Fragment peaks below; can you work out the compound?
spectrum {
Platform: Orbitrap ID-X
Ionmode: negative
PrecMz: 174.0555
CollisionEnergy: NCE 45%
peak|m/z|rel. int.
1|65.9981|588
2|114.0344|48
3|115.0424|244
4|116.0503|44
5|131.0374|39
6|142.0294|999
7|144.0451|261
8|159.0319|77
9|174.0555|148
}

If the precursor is [M-H]-, then M = 174.0555 + 1.0073 = 175.0628 Da.
Candidates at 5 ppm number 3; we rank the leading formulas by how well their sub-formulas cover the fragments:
C10H9NO2 -3.2 ppm, 100%
C5H10ClN5 +1.7 ppm, 2%
C5H9F4NO +4.3 ppm, 0%
In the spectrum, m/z 142.0294 is attributed to C9H4NO- from C10H9NO2, which C5H10ClN5 cannot reproduce.
Chosen: C10H9NO2. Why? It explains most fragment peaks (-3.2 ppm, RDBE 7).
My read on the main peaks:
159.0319 C9H5NO2-, loss of a methyl radical (CH3)
144.0451 C9H6NO-, loss of formaldehyde (CH2O)
142.0294 C9H4NO-, loss of methanol (CH4O)
115.0424 C8H5N-, loss of C2H3O2
114.0344 C8H4N-, loss of C2H4O2
Substructure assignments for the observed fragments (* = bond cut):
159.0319 *OC(=O)c1c[nH]c2ccccc12
144.0451 *C(=O)c1c[nH]c2ccccc12
142.0294 *C(=O)c1c[nH]c2ccccc12
115.0424 *c1c[nH]c2ccccc12
How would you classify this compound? Indolecarboxylic acids and derivatives
Organisms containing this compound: Aristolochia kaempferi, Aristolochia cucurbitifolia
Spectrum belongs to Methyl indole-3-carboxylate (C10H9NO2); structure given as COC(=O)c1c[nH]c2ccccc12.
